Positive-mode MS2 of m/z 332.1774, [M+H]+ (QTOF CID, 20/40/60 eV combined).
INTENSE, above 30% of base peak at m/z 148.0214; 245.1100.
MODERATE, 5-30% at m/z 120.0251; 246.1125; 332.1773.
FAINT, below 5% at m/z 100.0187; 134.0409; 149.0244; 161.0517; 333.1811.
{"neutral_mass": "331.1696", "precursor_ion": "C18H23FN3O2+", "fragments": "245.1100 C14H14FN2O+, 148.0214 C8H3FNO+, 120.0251 C7H3FN+", "neutral_losses": "C4H9NO (morpholine) to 245.1100", "formula": "C18H22FN3O2", "smiles": "C1CCC(CN2CCOCC2)N(C(=O)c2ccc(F)c(C#N)c2)C1"}
